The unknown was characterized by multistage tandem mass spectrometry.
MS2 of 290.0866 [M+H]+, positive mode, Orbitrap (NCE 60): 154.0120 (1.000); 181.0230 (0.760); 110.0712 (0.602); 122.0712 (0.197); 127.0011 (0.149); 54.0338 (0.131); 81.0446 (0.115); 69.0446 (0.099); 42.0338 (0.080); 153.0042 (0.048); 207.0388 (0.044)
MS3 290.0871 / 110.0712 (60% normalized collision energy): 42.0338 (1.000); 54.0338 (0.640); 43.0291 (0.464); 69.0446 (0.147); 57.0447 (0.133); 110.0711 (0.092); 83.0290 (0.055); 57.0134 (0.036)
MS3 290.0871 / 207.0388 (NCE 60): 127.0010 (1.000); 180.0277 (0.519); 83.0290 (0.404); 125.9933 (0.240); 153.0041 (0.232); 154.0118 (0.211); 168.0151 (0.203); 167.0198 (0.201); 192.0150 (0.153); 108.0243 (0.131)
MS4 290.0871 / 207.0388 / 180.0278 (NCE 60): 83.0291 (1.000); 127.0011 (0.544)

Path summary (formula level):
C13H13FN5S+, minus C8H5FN2S gives C5H8N3+
C13H13FN5S+, minus C3H5N3 gives C10H8FN2S+, minus CHN gives C9H7FNS+
formula: C13H12FN5S
smiles: Cc1nc(C2CN(c3nc4cccc(F)c4s3)C2)n[nH]1
